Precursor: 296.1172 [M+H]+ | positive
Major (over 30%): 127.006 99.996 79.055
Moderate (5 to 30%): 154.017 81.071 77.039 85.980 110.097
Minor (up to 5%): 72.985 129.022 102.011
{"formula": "C14H18ClN3O2", "smiles": "C1CCCC12CN(C(=O)c1nc(C)ncc1Cl)CCO2", "instrument": "Bruker timsTOF Pro 2", "collision_energy": "60 eV"}
